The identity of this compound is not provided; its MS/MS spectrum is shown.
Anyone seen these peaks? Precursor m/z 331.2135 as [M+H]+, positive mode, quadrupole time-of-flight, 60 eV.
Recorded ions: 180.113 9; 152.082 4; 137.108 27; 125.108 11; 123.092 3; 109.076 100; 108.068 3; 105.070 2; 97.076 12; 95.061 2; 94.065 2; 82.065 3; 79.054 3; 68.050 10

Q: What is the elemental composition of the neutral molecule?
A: C18H26N4O2
Q: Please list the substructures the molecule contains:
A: methoxy, urea, benzene ring, pyrazole
Q: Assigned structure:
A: CCn1nc(C)c(CNC(=O)NCCc2ccccc2OC)c1C
